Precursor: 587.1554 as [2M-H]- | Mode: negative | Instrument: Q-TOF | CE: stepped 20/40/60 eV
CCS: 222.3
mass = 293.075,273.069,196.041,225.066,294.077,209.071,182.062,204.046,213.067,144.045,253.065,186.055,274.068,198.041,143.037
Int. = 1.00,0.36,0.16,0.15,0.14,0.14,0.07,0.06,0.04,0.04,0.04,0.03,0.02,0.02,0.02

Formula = C14H12F2N2O3
Fragments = 293.075 C14H11F2N2O3-, 213.067 C12H9N2O2-
Rdbe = 9
Groups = amide; alcohol; benzene ring; pyridine
Smiles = O=C(c1cc(=O)c2ccccc2[nH]1)N1CC(O)(C(F)F)C1
